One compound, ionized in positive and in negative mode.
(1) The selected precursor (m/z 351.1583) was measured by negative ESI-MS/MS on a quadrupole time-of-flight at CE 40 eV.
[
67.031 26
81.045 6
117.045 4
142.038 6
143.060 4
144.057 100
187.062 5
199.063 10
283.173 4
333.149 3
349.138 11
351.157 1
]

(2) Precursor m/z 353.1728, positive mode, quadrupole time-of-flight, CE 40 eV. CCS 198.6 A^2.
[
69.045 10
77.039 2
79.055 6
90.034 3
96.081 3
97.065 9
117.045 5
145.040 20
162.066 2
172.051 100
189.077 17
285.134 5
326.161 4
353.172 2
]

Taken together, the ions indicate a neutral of 352.1656 from 351.1583 as [M-H]-, 352.1655 from 353.1728 as [M+H]+.
Molecular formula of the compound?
C18H20N6O2
Major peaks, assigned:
from the [M-H]- precursor, 199.063 C10H7N4O-; 187.062 C9H7N4O-; 144.057 C8H6N3-; 81.045 C4H5N2-; 67.031 C3H3N2-
Give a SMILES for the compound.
O=C(NC1CC(Cn2ccnc2)CC1O)c1ccc(-n2cnnc2)cc1
